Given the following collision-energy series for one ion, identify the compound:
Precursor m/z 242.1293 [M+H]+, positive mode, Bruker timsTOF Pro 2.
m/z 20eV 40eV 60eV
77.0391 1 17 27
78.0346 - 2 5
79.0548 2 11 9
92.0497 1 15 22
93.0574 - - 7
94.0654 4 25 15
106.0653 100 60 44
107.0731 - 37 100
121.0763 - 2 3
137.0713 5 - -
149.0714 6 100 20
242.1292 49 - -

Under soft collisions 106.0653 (C7H8N+) leads; under hard collisions 107.0731 (C7H9N+) leads.
FORMULA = C14H15N3O
SMILES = Cc1ccc(CNC(=O)c2cccc(C)n2)cn1
